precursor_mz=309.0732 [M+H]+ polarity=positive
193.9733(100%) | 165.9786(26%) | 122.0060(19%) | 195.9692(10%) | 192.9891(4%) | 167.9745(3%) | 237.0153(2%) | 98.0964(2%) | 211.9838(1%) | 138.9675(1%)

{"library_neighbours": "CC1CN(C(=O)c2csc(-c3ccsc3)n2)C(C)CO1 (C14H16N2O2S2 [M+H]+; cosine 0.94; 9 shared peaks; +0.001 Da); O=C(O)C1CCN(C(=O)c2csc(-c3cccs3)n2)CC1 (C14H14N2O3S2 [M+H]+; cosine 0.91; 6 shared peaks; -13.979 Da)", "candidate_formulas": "C13H16Cl2F2N2 (+0.2 ppm), C14H16N2O2S2 (+2.0 ppm), C12H21O3PS2 (-3.4 ppm), C8H10F2N6O5 (-7.0 ppm), C11H18Cl2N4S (+9.7 ppm); 76 CHNOPSFCl formulas within 10 ppm", "formula": "C14H16N2O2S2", "fragments": "193.9733 C8H4NOS2+, 192.9891 C8H5N2S2+, 165.9786 C7H4NS2+", "name": "2-ethyl-4-[2-(thiophen-3-yl)-1,3-thiazole-4-carbonyl]morpholine", "smiles": "CCC1CN(C(=O)c2csc(-c3ccsc3)n2)CCO1", "instrument": "Bruker timsTOF Pro 2", "collision_energy": "40 eV", "ccs": "170.9"}
